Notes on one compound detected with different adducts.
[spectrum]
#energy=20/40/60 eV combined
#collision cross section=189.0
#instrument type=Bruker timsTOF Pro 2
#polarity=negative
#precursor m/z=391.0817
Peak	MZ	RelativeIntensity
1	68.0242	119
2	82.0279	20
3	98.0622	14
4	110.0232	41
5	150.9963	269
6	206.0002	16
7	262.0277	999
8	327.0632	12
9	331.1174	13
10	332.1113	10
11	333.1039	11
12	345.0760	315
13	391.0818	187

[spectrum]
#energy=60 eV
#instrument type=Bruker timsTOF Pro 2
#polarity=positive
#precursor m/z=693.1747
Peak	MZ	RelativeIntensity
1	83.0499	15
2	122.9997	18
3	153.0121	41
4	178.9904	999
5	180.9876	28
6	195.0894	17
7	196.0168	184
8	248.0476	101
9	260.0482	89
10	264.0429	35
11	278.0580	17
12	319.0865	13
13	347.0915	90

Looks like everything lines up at 346.0835 from 391.0817 as [M+HCOO]-, 346.0837 from 693.1747 as [2M+H]+ neutral.
1. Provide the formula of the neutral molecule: C16H15ClN4O3
2. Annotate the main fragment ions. from the [M+HCOO]- precursor, 345.0760 C16H14ClN4O3-; 262.0277 C13H9ClNO3-; 150.9963 C8H4ClO-; 110.0232 C5H4NO2-; 68.0242 C2H2N3-
3. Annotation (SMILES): O=C(c1cc2cc(Cl)ccc2o1)N1CCC(O)(Cn2ccnn2)C1
4. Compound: 1-(5-chloro-1-benzofuran-2-carbonyl)-3-[(1H-1,2,3-triazol-1-yl)methyl]pyrrolidin-3-ol
